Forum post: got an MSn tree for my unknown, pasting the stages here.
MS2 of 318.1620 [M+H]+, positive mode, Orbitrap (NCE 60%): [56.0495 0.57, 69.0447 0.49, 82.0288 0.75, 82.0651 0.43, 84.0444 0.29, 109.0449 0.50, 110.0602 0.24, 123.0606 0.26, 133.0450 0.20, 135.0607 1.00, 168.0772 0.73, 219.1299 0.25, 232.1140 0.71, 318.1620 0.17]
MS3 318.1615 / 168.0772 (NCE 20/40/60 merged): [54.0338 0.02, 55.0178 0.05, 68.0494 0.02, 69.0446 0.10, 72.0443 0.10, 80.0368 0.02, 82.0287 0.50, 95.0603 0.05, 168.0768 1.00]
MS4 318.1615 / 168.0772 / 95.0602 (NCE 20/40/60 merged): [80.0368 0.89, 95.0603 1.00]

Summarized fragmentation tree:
C17H21FN3O2+, minus C10H11F gives C7H10N3O2+, minus C2H3NO2 gives C5H7N2+
Formula	C17H20FN3O2
Smiles	Cn1c(N2CCC(c3cccc(F)c3)CC2)cc(=O)n(C)c1=O
